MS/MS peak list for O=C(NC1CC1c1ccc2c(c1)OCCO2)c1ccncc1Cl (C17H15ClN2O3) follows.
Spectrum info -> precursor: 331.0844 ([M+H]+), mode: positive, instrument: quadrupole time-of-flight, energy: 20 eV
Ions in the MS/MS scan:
Abundant, >30%: 128.0265, 267.1132 [C16H15N2O2+], 331.0840 [C17H16ClN2O3+]
Less abundant, 5-30%: 139.9908 [C6H3ClNO+], 149.0603 [C9H9O2+], 167.0373 [C8H8ClN2+], 175.0762 [C11H11O2+], 190.0872 [C11H12NO2+], 191.0936, 252.1012, 295.1081 [C17H15N2O3+], 303.0892 [C16H16ClN2O2+]
Low abundance, <5%: 253.1086, 278.0795 [C17H12NO3+], 288.0767
CCS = 170.8
